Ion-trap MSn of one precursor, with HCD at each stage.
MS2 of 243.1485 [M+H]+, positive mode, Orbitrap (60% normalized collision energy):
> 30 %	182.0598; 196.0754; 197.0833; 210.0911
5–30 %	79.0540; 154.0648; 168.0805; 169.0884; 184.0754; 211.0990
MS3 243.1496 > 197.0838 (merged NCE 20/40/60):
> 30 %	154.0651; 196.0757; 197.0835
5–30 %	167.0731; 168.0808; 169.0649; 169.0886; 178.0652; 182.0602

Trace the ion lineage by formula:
C15H19N2O+ -(C2H8N)-> C13H11NO+
Which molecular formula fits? C15H18N2O. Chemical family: Quinolines and derivatives / Quinolones and derivatives. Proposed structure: C1(=CC)C2C=C(C)CC1(N)c1ccc(=O)[nH]c1C2. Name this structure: Huperzine A. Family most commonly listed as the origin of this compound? Lycopodiaceae.
